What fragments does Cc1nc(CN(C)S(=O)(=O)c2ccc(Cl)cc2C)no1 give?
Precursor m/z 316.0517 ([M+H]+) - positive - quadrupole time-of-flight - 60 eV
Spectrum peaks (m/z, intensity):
strong (>30%): 125.0157 89.0392 99.0001
medium (5-30%): 90.0465
weak (<5%): 72.9845
CCS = 167.4
